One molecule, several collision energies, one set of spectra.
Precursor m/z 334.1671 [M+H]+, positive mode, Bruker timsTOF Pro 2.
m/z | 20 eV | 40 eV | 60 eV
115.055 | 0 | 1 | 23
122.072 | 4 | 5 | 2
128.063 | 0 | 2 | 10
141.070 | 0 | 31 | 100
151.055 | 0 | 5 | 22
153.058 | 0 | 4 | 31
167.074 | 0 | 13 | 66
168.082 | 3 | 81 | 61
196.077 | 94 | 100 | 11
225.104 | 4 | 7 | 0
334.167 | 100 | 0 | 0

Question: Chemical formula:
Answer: C19H19N5O
Question: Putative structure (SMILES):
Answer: Cc1nc(-c2ccccc2)ccc1C(=O)NCc1nnc2n1CCC2
Question: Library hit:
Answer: 2-methyl-6-phenyl-N-({5H,6H,7H-pyrrolo[2,1-c][1,2,4]triazol-3-yl}methyl)pyridine-3-carboxamide
